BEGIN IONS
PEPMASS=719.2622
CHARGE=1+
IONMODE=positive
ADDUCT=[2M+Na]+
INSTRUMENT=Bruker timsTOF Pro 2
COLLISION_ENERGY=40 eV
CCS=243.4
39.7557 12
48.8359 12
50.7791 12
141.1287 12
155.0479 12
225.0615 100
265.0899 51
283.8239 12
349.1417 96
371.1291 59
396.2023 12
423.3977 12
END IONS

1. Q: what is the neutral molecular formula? C17H21ClN4O2
2. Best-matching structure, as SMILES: CCCCc1nc(CNc2cc(N3CCCC3=O)ccc2Cl)no1
